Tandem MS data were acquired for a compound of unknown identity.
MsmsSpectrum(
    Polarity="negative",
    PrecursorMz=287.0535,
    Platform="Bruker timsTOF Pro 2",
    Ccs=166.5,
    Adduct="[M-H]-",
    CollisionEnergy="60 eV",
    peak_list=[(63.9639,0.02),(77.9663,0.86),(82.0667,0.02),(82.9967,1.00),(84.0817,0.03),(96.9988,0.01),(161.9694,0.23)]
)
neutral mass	288.0602
precursor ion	C11H15N2O3S2-
fragments	161.9694 C4H4NO2S2-, 82.9967 C4H3S-, 77.9663 NO2S-
formula	C11H16N2O3S2
rdbe	5
groups	amide; sulfonamide; thiophene
smiles	O=C(CNS(=O)(=O)c1cccs1)NC1CCCC1
